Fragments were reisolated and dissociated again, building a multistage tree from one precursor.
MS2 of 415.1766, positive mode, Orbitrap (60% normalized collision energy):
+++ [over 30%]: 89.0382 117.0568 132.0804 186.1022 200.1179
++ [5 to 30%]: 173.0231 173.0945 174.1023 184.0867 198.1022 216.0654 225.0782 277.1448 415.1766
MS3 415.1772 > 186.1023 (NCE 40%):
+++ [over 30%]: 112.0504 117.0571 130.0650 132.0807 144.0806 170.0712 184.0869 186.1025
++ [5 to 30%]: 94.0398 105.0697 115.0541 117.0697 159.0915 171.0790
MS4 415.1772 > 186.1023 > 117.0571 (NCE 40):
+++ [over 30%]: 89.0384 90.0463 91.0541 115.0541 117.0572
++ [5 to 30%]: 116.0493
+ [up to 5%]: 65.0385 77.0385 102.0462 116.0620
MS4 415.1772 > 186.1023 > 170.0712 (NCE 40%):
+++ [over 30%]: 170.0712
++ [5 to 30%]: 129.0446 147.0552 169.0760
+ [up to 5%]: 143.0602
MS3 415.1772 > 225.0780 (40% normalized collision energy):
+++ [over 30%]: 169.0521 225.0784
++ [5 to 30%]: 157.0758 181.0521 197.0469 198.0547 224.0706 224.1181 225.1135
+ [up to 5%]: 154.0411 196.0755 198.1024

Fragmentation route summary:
C24H23N4O3+ -(C13H11NO3)-> C11H12N3+ -(CH4)-> C10H8N3+
ADDUCT: [M+H]+
FORMULA: C24H22N4O3
SMILES: C1CN(c2nccn2-c2ccc(C)cc2)CCN1C(=O)c1cc(=O)c2ccccc2o1
